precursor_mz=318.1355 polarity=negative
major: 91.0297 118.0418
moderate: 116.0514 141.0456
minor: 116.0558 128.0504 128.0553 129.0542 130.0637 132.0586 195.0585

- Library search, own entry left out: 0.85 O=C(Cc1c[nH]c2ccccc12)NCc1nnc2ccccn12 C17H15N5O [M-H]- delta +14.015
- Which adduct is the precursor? [M-H]-
- Anyone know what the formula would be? C18H17N5O
- How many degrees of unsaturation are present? 13
- SMILES: CN(Cc1nnc2ccccn12)C(=O)Cc1c[nH]c2ccccc12
- Instrument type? Bruker timsTOF Pro 2
- Collision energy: 60 eV
- Collision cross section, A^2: 170.8
